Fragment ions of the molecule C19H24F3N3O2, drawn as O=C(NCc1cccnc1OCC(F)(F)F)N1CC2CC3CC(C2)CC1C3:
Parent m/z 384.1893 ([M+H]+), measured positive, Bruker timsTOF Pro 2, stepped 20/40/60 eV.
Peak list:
>30% | 384.191 [C19H25F3N3O2+],135.118
5-30% | 178.124,152.144 [C10H18N+],93.071,190.048 [C8H7F3NO+],150.129,92.050,107.086,79.055 [C6H7+]
<5% | 91.055,77.039 [C6H5+],67.055,121.102,81.070 [C6H9+],133.102,162.054 [C7H7F3N+]
CCS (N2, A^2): 186.4
